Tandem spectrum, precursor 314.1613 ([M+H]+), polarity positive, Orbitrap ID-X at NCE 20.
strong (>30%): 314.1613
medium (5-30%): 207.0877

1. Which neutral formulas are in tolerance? C16H19N5O2 (+0.5 ppm), C12H24FNO7 (+1.1 ppm), C13H20FN5O3 (-3.2 ppm), C11H20ClN9 (+3.2 ppm), C15H23NO6 (+4.7 ppm); 13 CHNOPSFCl formulas within 5 ppm
2. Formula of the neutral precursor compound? C16H19N5O2
3. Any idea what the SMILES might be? C1CN(c2ncc(C(=O)NCc3ccccc3)c(N)n2)CCO1
4. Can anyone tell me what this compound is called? 4-AMINO-N-BENZYL-2-(MORPHOLIN-4-YL)PYRIMIDINE-5-CARBOXAMIDE
